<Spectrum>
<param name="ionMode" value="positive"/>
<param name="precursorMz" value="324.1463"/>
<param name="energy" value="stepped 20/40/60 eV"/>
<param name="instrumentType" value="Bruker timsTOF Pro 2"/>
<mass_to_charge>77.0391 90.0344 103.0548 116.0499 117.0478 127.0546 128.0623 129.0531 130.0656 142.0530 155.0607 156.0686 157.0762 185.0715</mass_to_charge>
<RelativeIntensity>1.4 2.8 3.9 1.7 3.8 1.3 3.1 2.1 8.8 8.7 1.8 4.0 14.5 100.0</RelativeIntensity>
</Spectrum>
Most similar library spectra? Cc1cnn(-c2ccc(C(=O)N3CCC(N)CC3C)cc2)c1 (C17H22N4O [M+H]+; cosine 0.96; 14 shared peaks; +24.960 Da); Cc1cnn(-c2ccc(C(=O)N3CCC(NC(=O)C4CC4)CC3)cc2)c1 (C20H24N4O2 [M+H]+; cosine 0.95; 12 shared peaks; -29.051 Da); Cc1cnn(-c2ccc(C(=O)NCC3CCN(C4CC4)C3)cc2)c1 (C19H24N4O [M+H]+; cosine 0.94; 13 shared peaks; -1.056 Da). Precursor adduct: [M+H]+. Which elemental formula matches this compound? C17H17N5O2. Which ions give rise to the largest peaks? 185.0715 C11H9N2O+; 157.0762 C10H9N2+; 156.0686 C10H8N2+; 142.0530 C9H6N2+. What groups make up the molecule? amide, benzene ring, pyrazole. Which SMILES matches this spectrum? Cc1cnn(-c2ccc(C(=O)NCc3nnc(C4CC4)o3)cc2)c1.
